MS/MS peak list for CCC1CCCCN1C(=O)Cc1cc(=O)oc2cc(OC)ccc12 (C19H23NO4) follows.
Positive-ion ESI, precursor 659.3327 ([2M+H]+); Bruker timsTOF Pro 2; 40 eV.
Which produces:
mass/charge         int  assignment
-----------------------------------
    114.128           2     C7H16N+
    140.107          38    C8H14NO+
    234.080           3
    246.081           2
    330.171         100  C19H24NO4+
